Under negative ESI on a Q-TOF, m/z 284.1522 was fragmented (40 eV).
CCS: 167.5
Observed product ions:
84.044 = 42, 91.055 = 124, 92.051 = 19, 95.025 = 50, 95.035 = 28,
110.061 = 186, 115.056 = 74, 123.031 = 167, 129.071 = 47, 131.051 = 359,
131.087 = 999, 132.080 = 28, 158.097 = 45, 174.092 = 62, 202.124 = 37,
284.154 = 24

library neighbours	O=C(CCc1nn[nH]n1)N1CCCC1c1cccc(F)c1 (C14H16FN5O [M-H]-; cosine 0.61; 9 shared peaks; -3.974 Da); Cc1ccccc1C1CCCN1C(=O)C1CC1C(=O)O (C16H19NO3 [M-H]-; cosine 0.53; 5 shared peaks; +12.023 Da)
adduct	[M-H]-
neutral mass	285.1590
formula	C15H19N5O
name	1-[2-(2-methylphenyl)pyrrolidin-1-yl]-3-(2H-1,2,3,4-tetrazol-5-yl)propan-1-one
smiles	Cc1ccccc1C1CCCN1C(=O)CCc1nn[nH]n1
